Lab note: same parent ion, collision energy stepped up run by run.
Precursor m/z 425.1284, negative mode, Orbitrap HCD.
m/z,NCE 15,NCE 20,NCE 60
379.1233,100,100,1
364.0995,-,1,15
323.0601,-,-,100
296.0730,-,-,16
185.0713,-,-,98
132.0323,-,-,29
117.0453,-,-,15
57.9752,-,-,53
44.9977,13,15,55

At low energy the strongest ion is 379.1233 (C20H19N4O2S-), but at high energy 323.0601 (C16H11N4O2S-) outgrows it.
Name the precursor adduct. [M+HCOO]-
Fragmentation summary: 379.1233 C20H19N4O2S-; 323.0601 C16H11N4O2S-
Molecular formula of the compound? C20H20N4O2S
Enter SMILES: COc1ccc(N(C)c2nnc(-c3ccc(NC(=O)C4CC4)cc3)s2)cc1
